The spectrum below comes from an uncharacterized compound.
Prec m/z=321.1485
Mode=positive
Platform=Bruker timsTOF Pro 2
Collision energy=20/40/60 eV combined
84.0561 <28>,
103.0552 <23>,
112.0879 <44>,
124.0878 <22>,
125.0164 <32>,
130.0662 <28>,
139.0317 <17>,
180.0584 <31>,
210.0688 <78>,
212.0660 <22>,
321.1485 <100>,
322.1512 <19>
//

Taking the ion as [M+H]+, the neutral mass is 321.1485 - 1.0073 = 320.1412 Da.
Accurate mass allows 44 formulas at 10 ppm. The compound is C16H21ClN4O (+2.6 ppm, 8 rings plus double bonds).
Fragments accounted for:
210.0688 C11H13ClNO+, loss of C5H9N3
180.0584 C10H11ClN+, loss of C6H11N3O
125.0164 C7H6Cl+, loss of C9H16N4O; chlorobenzyl
112.0879 C5H10N3+, loss of C11H12ClNO
84.0561 C3H6N3+, loss of C13H16ClNO
These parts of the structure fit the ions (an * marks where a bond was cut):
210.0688 *CN1CCOC(c2ccc(Cl)cc2)C1
125.0164 *C(*)c1ccc(Cl)cc1
112.0879 *c1c(C)nnn1CC
84.0561 *c1c(C)nnn1*
Everything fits 2-(4-chlorophenyl)-4-[(1-ethyl-4-methyl-1H-1,2,3-triazol-5-yl)methyl]morpholine, C16H21ClN4O, SMILES CCn1nnc(C)c1CN1CCOC(c2ccc(Cl)cc2)C1.
